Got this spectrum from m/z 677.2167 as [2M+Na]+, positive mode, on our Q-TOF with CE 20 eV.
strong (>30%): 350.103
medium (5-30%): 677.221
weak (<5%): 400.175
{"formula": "C16H14FN5O2", "fragments": "350.103 C16H14FN5NaO2+"}
